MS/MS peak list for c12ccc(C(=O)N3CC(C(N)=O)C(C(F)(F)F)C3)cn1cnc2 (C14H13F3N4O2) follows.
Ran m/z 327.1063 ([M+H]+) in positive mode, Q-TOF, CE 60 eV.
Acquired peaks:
m/z:90.0342 | intensity:18,
m/z:91.0418 | intensity:75,
m/z:92.0498 | intensity:80,
m/z:117.0451 | intensity:59,
m/z:119.0369 | intensity:100,
m/z:119.0608 | intensity:32,
m/z:138.0530 | intensity:27,
m/z:158.0843 | intensity:20,
m/z:166.0479 | intensity:21,
m/z:227.0796 | intensity:31,
m/z:256.0823 | intensity:18,
m/z:272.1010 | intensity:21
